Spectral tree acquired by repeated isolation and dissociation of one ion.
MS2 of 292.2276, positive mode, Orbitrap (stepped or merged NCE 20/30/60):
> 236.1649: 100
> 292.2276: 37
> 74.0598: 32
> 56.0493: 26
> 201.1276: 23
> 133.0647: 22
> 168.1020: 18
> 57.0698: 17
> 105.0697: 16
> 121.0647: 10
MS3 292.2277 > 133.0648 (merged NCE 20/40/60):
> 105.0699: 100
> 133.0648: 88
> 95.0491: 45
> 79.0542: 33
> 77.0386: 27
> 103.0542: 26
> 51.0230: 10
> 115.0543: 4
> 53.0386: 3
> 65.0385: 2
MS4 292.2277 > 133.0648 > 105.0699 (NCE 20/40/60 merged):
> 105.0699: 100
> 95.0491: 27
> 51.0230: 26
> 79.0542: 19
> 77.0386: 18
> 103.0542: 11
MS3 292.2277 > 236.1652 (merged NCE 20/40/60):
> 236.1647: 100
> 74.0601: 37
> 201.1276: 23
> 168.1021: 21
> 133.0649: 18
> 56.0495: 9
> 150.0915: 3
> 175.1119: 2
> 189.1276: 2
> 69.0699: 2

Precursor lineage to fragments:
C18H30NO2+ -(C9H21NO)-> C9H9O+ -(CO)-> C8H9+
C18H30NO2+ -(C4H8)-> C14H22NO2+
ADDUCT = [M+H]+
FORMULA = C18H29NO2
SMILES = CC(C)(C)NCC(O)COc1ccccc1C1CCCC1
NAME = penbutolol
